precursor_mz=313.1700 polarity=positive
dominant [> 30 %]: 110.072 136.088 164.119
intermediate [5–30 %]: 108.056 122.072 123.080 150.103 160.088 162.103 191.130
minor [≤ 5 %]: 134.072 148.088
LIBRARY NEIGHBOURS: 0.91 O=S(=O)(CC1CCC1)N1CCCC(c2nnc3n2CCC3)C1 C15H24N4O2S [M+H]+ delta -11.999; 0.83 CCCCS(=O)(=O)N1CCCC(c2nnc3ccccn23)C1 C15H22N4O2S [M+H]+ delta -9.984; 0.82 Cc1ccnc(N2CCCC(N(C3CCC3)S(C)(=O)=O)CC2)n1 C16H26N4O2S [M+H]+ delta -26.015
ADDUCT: [M+H]+
NEUTRAL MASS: 312.1620
FORMULA: C14H24N4O2S
PRECURSOR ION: C14H25N4O2S+
FRAGMENTS: 164.119 C9H14N3+; 162.103 C9H12N3+; 150.103 C8H12N3+; 136.088 C7H10N3+; 110.072 C5H8N3+
RDBE: 5
NAME: 1-(2-methylpropanesulfonyl)-3-{5H,6H,7H-pyrrolo[2,1-c][1,2,4]triazol-3-yl}piperidine
SMILES: CC(C)CS(=O)(=O)N1CCCC(c2nnc3n2CCC3)C1
INSTRUMENT: Bruker timsTOF Pro 2
COLLISION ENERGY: 60 eV
CCS: 171.4
